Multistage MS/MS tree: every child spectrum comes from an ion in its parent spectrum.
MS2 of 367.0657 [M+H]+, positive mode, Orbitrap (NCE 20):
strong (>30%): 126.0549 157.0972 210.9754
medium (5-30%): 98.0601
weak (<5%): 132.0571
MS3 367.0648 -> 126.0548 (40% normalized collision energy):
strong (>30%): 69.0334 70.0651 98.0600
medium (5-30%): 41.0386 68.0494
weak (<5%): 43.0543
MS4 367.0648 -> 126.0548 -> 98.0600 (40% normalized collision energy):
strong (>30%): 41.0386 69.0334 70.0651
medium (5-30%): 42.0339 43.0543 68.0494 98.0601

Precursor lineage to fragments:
C16H20BrN2O3+ -(C10H12BrNO)-> C6H8NO2+ -(CO)-> C5H8NO+
FORMULA: C16H19BrN2O3
SMILES: CN(C(=O)CN1CCCC1=O)C1CCOc2ccc(Br)cc21
